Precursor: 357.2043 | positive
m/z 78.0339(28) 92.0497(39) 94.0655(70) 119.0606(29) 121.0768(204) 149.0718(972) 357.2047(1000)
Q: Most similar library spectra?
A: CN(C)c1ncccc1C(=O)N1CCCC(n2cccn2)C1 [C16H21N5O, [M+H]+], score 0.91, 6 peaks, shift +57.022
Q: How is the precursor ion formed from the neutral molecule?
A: [M+H]+
Q: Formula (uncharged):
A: C18H24N6O2
Q: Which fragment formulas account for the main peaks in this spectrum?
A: 149.0718 C8H9N2O+, 121.0768 C7H9N2+, 92.0497 C6H6N+
Q: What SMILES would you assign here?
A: CN(C)c1ccncc1C(=O)NCC1CCC(c2nc(C3CC3)n[nH]2)O1
Q: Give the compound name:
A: N-{[(2R,5S)-5-(3-cyclopropyl-1H-1,2,4-triazol-5-yl)oxolan-2-yl]methyl}-4-(dimethylamino)pyridine-3-carboxamide
Q: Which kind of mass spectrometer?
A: Bruker timsTOF Pro 2
Q: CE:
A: 20/40/60 eV combined
Q: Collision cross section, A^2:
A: 185.8
